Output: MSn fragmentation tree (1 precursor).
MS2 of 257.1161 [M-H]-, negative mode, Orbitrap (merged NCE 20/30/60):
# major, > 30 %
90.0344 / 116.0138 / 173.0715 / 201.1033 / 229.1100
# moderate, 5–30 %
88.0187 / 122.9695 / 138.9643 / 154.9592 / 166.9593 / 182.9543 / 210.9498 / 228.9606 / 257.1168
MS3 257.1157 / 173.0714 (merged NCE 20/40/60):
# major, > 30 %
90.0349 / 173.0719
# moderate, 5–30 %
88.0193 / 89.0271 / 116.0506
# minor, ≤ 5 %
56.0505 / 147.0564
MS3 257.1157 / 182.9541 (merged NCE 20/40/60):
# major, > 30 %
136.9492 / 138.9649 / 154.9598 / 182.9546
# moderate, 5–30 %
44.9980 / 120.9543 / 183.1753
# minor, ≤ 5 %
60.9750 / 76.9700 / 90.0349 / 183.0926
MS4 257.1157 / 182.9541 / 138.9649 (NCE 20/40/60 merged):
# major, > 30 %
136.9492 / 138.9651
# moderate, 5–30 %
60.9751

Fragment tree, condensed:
C12H13N6O-, minus C2H4N4 gives C10H9N2O-
formula	C12H14N6O
smiles	CN(C(=O)c1ccc(-c2nn[nH]n2)cn1)C1CCC1
